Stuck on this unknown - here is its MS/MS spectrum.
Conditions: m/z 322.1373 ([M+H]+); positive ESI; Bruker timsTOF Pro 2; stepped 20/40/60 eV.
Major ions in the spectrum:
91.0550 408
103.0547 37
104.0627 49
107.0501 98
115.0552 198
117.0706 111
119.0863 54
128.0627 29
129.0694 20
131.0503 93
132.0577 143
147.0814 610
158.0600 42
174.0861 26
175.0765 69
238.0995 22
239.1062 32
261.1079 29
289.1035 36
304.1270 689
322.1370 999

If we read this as [M+H]+, the neutral should be 322.1373 - 1.0073 = 321.1300 Da.
Entry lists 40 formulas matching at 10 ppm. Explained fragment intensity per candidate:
C18H21ClFNO +1.4 ppm, 100%
C16H17F2N3O2 +3.6 ppm, 100%
C19H16FN3O +7.1 ppm, 100%
C9H14F3N9O +8.4 ppm, 100%
Explained-intensity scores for C16H17F2N3O2 and C19H16FN3O are indistinguishable; the molecular formula is C16H17F2N3O2 (+3.6 ppm, RDBE 9).
How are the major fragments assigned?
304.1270 C16H16F2N3O+, loss of water (H2O)
289.1035 C15H13F2N3O+, loss of CH5O
175.0765 C11H11O2+, loss of C5H7F2N3
158.0600 C10H8NO+, loss of C6H10F2N2O
103.0547 C8H7+, loss of C8H11F2N3O2
Here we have N-[1-(2,2-difluoroethyl)-1H-pyrazol-3-yl]-1-(3-methoxyphenyl)cyclopropane-1-carboxamide, C16H17F2N3O2, whose SMILES is COc1cccc(C2(C(=O)Nc3ccn(CC(F)F)n3)CC2)c1.
